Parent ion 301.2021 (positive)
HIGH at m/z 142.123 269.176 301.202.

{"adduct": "[M+H]+", "formula": "C17H24N4O", "precursor_ion": "C17H25N4O+", "groups": "methoxy; secondary amine; benzene ring; piperidine", "smiles": "COCC1(CNc2nc3ccccc3nc2C)CCNCC1", "instrument": "Orbitrap ID-X", "collision_energy": "20% (normalized)"}
